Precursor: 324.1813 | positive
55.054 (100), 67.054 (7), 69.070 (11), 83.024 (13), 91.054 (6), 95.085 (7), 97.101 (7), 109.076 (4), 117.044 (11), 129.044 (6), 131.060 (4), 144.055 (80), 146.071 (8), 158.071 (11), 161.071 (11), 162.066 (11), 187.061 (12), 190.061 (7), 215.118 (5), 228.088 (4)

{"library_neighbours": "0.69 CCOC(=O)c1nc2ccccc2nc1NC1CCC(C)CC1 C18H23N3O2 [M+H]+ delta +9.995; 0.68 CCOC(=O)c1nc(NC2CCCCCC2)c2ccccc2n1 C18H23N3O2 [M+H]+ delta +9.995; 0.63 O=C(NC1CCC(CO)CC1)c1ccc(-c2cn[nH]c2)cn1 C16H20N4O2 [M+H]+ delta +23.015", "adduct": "[M+H]+", "neutral_mass": "323.1746", "candidate_formulas": "C14H26FNO6 (-1.2 ppm), C18H21N5O (-1.8 ppm), C10H23ClFN9 (-2.7 ppm), C15H30FNOS2 (-3.9 ppm), C12H26ClN5O3 (+5.0 ppm); 11 CHNOPSFCl formulas within 5 ppm", "formula": "C18H21N5O", "precursor_ion": "C18H22N5O+", "groups": "benzene ring", "smiles": "o1c(C)nnc1-c1nnc(NCC2CCCCC2)c2ccccc12", "name": "N-(CYCLOHEXYLMETHYL)-4-(5-METHYL-1,3,4-OXADIAZOL-2-YL)PHTHALAZIN-1-AMINE", "instrument": "Orbitrap ID-X", "collision_energy": "60% (normalized)"}
